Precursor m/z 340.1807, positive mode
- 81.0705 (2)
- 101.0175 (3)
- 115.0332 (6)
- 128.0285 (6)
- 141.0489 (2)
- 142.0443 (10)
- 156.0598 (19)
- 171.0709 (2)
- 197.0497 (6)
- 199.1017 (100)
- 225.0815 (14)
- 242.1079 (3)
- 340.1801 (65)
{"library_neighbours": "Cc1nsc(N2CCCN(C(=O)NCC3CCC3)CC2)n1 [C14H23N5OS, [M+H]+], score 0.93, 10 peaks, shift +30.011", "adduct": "[M+H]+", "formula": "C15H25N5O2S", "fragments": "225.0815 C9H13N4OS+, 199.1017 C8H15N4S+, 156.0598 C6H10N3S+", "groups": "alcohol; urea", "smiles": "Cc1nsc(N2CCCN(C(=O)NC3CCC(O)CC3)CC2)n1", "instrument": "Bruker timsTOF Pro 2", "collision_energy": "stepped 20/40/60 eV", "ccs": "176.0"}
